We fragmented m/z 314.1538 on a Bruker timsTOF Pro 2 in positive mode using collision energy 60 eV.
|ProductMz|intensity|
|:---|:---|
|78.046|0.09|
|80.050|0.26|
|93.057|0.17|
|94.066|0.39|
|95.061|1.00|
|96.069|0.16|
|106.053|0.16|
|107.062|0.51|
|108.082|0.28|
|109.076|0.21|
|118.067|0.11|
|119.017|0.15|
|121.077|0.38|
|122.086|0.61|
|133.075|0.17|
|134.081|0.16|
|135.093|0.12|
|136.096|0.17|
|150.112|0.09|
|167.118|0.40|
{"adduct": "[M+H-CH3OH]+", "neutral_mass": "345.1722", "precursor_ion": "C14H24N3O3S+", "fragments": "167.118 C9H15N2O+; 133.075 C8H9N2+; 121.077 C7H9N2+; 109.076 C6H9N2+; 107.062 C6H7N2+; 95.061 C5H7N2+; 94.066 C6H8N+; 80.050 C5H6N+", "formula": "C15H27N3O4S", "rdbe": "4", "groups": "methoxy; sulfonamide; pyrazole", "smiles": "COC(C)(C)CS(=O)(=O)NCC1CCCOC1c1ccnn1C"}
